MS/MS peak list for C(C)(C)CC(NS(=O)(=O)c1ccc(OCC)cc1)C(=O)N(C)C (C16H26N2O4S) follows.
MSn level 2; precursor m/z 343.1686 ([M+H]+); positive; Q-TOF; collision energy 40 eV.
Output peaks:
strong (>30%): 121.0656 185.0273 137.0604 109.0291 149.0717
medium (5-30%): 77.0389 91.0549 169.0324 141.0010 187.0245
weak (<5%): 103.0548 93.0707
Collision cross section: 182.4
